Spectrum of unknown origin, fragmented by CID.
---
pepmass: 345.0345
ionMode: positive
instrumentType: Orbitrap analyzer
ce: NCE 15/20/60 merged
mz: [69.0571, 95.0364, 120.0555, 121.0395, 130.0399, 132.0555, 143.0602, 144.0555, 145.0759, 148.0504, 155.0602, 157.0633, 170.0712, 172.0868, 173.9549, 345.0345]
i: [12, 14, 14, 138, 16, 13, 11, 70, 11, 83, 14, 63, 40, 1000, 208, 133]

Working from [M+H]+: M = 345.0345 - 1.0073 = 344.0272 Da.
Allowing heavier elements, C15H13BrN4O fits at -0.1 ppm (RDBE 11).
Fragments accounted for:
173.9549 C5H5BrNO+, loss of C10H9N3
172.0868 C10H10N3+, loss of C5H4BrNO
170.0712 C10H8N3+, loss of C5H6BrNO
157.0633 C9H7N3+, loss of C6H7BrNO
144.0555 C8H6N3+, loss of C7H8BrNO
Fragment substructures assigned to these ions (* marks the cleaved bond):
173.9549 *Oc1ccncc1Br
172.0868 *C1CCN(c2cccc(C#N)n2)C1
170.0712 *C1CCN(c2cccc(C#N)n2)C1
157.0633 *CCN(C*)c1cccc(C#N)n1
With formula C15H13BrN4O, the structure that explains the spectrum is N#Cc1cccc(N2CCC(Oc3ccncc3Br)C2)n1.
